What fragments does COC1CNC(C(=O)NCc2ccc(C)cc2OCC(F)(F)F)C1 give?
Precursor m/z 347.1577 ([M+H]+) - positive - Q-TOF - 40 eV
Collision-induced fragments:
m/z (Th)	RelativeIntensity [%]	assignment
68.050	5	C4H6N+
77.039	4	C6H5+
79.055	5
100.076	28	C5H10NO+
103.055	5	C8H7+
105.070	62	C8H9+
203.068	100	C10H10F3O+
